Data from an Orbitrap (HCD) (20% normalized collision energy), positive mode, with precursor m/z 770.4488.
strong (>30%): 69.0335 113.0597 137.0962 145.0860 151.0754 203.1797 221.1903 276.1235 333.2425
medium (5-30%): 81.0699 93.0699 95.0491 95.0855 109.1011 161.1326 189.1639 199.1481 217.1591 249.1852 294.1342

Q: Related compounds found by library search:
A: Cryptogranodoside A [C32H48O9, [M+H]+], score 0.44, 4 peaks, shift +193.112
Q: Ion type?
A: [M+H]+
Q: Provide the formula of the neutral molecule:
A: C43H63NO11
Q: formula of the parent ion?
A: C43H64NO11+
Q: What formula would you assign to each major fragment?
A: 161.1326 C12H17+, 151.0754 C9H11O2+, 145.0860 C7H13O3+, 137.0962 C9H13O+, 113.0597 C6H9O2+, 95.0491 C6H7O+, 81.0699 C6H9+, 69.0335 C4H5O+
Q: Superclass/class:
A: Milbemycins
Q: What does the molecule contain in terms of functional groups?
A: lactone, alcohol, methoxy
Q: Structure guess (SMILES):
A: COC1CC(OC2C(C)=CCC3CC(CC4(CCC(C)C(C5CCCCC5)O4)O3)OC(=O)C3C=C(C)C(=NO)C4OCC(=CC=CC2C)C34O)OC(C)C1O
Q: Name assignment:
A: selamectin
